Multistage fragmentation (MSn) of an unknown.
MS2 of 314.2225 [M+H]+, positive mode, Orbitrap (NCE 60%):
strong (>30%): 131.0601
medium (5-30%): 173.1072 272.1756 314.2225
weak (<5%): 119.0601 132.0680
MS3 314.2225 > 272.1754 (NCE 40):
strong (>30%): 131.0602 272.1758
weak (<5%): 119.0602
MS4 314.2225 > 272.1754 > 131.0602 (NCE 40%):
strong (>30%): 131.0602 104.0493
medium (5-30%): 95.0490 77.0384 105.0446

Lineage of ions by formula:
C19H28N3O+ -(C3H6)-> C16H22N3O+ -(C8H15NO)-> C8H7N2+
Based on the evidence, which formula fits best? C19H27N3O. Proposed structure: CCCn1cnc2cc(CNC(=O)CCC3CCCC3)ccc21. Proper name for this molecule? 3-CYCLOPENTYL-N-[(1-PROPYL-1H-1,3-BENZODIAZOL-5-YL)METHYL]PROPANAMIDE.
